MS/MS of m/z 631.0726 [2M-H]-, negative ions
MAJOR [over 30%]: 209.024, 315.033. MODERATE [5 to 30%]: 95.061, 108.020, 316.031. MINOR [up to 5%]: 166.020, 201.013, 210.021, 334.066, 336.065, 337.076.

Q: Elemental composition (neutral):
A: C11H13ClN4O3S
Q: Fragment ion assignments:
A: 108.020 C4H2N3O-, 95.061 C5H7N2-
Q: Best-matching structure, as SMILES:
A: CS(=O)(=O)CCn1ccc(NC(=O)c2cc(Cl)c[nH]2)n1
Q: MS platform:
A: Bruker timsTOF Pro 2
Q: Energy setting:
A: stepped 20/40/60 eV
Q: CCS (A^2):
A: 237.3
